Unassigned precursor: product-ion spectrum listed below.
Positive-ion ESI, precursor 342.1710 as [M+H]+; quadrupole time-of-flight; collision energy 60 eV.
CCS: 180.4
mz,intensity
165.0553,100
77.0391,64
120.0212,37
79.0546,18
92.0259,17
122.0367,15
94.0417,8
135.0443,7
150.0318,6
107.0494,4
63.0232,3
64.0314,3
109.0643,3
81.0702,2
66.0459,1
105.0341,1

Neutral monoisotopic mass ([M+H]+): 342.1710 - 1.0073 = 341.1637 Da
Mass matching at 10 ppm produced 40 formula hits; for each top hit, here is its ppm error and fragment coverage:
C13H23N7O2S +1.0 ppm, 100%
C20H23NO4 +3.0 ppm, 99%
C15H24ClN5O2 +5.5 ppm, 100%
Equal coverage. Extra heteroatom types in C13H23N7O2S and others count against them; C20H23NO4 stands (+3.0 ppm, RDBE 10).
Interpreting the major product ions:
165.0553 C9H9O3+, loss of C11H15NO
120.0212 C7H4O2+, loss of C13H20NO2
92.0259 C6H4O+, loss of C14H20NO3
79.0546 C6H7+, loss of C14H17NO4
77.0391 C6H5+, loss of C14H19NO4; phenyl
Suggested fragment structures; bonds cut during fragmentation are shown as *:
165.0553 *Cc1cc(OC)c2c(c1)OCO2
120.0212 *c1cc(*)c2c(c1)OCO2
79.0546 *c1ccccc1
77.0391 *c1ccccc1
Verdict: N(Cc1cc(OC)c2c(c1)OCO2)CC1CCOC1c1ccccc1 (formula C20H23NO4).
